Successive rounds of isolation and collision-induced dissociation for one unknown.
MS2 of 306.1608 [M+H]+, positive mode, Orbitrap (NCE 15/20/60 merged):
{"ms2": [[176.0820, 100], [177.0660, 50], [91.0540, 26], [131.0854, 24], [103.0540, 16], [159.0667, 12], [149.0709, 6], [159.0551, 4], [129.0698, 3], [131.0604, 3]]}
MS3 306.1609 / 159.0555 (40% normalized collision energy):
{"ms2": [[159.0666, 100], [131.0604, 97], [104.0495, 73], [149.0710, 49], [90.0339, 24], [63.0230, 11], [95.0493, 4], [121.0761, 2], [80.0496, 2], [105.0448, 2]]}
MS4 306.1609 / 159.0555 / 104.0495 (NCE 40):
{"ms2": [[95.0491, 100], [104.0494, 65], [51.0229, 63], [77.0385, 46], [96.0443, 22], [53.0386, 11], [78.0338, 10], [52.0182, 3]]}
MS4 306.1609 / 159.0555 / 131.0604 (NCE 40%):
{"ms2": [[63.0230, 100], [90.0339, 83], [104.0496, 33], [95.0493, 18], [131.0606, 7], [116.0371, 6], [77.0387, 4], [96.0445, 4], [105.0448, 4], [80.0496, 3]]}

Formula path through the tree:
C19H20N3O+, minus C10H13N gives C9H7N2O+, minus C2HNO gives C7H6N+
C19H20N3O+, minus C10H13N gives C9H7N2O+, minus CO gives C8H7N2+
FORMULA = C19H19N3O
SMILES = Cc1nc2c(C(=O)NC3(c4ccccc4)CCC3)cccc2[nH]1
